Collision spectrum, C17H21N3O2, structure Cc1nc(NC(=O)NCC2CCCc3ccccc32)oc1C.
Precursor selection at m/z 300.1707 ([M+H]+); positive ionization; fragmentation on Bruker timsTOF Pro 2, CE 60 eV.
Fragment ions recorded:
big peaks (over 30%): [70.0653 [C4H8N+]; 113.0714 [C5H9N2O+]]
mid-size peaks (5 to 30%): [91.0546 [C7H7+]; 115.0547 [C9H7+]; 117.0698 [C9H9+]]
small peaks (up to 5%): [105.0696 [C8H9+]; 128.0622 [C10H8+]; 129.0699 [C10H9+]; 130.0779 [C10H10+]; 145.1011 [C11H13+]]
CCS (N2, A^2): 169.8
